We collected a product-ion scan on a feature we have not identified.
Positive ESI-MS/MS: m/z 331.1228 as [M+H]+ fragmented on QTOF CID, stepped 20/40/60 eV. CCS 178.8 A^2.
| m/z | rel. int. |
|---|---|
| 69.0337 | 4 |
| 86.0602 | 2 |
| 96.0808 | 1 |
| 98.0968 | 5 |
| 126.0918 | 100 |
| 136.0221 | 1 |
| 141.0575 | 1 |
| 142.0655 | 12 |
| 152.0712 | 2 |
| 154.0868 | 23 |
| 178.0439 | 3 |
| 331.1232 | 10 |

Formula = C16H18N4O2S
Smiles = CCC(C(=O)Nc1nc(-c2ccccc2)ns1)N1CCCC1=O
Name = 2-(2-oxopyrrolidin-1-yl)-N-(3-phenyl-1,2,4-thiadiazol-5-yl)butanamide
